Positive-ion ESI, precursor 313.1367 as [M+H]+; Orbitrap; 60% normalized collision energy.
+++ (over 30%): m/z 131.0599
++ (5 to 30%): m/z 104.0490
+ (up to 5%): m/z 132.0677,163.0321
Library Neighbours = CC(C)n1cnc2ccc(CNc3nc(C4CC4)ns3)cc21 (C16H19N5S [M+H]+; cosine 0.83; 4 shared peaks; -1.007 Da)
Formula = C18H20N2OS
Fragments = 131.0599 C8H7N2+
Smiles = Cc1cccc(OCCCSCc2nc3ccccc3[nH]2)c1
